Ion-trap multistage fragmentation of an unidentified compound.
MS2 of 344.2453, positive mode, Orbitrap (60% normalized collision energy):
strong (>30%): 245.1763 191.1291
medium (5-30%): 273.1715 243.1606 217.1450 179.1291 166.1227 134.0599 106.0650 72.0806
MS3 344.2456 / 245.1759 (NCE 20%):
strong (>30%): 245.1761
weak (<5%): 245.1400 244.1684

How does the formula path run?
C19H30N5O+, minus C5H9NO gives C14H21N4+
ADDUCT	[M+H]+
FORMULA	C19H29N5O
SMILES	O=C(C1CCN(c2cc(N3CCCCC3)ncn2)CC1)N1CCCC1
